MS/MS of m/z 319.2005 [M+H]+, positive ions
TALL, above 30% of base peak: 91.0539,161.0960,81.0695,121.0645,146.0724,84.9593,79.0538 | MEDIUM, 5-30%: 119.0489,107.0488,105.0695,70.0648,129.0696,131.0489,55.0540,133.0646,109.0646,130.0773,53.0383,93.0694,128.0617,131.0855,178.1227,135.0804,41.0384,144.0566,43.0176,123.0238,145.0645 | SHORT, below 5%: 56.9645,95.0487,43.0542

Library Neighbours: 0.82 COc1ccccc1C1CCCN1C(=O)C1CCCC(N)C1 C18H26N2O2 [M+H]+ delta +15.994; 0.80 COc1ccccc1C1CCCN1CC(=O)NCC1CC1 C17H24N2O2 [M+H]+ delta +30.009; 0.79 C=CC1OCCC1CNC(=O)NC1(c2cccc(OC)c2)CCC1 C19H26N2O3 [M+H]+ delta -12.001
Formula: C18H26N2O3
Smiles: COc1ccccc1C1CCN(C(=O)NC2CCC(O)CC2)C1
Instrument: Orbitrap ID-X
Collision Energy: 60% (normalized)
